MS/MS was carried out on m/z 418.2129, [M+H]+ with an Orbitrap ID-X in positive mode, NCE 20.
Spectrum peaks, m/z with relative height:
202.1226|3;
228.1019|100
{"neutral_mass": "417.2052", "formula": "C25H27N3O3", "fragments": "228.1019 C14H14NO2+", "class": "Organoheterocyclic compounds > Isoquinolines and derivatives > Isoquinolones and derivatives", "smiles": "COc1ccc2[nH]cc(CCNC(=O)c3cn(CC(C)C)c(=O)c4ccccc34)c2c1"}
